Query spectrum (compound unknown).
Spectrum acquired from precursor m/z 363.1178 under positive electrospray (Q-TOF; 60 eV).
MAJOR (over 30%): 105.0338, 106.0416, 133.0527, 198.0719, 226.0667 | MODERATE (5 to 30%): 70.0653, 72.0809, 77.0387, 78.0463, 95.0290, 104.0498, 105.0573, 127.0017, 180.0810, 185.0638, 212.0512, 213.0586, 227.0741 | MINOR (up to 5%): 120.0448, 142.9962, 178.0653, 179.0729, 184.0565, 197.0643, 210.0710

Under [M+H]+, neutral M equals 363.1178 - 1.0073 = 362.1105 Da.
120 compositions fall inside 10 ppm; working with C18H19FN2O3S (+1.3 ppm; RDBE 10).
The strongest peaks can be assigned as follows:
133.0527 C8H7NO+, loss of C10H13FNO2S
105.0573 C7H7N+, loss of C11H13FNO3S
105.0338 C7H5O+, loss of C11H15FN2O2S; benzoyl
104.0498 C7H6N+, loss of C11H14FNO3S
95.0290 C6H4F+, loss of C12H16N2O3S
78.0463 C6H6+, loss of C12H14FN2O3S
77.0387 C6H5+, loss of C12H15FN2O3S; phenyl
72.0809 C4H10N+, loss of C14H10FNO3S
70.0653 C4H8N+, loss of C14H12FNO3S; pyrrolinium (proline/pyrrolidine immonium)
Interpreted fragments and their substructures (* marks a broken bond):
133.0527 *Nc1cccc(C)c1C(*)=O
105.0573 *Nc1cccc(C)c1*
104.0498 *Nc1cccc(C)c1*
95.0290 *c1ccccc1F
Matched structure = 2-fluoro-N-[3-methyl-2-(pyrrolidine-1-carbonyl)phenyl]benzene-1-sulfonamide, C18H19FN2O3S, Cc1cccc(NS(=O)(=O)c2ccccc2F)c1C(=O)N1CCCC1
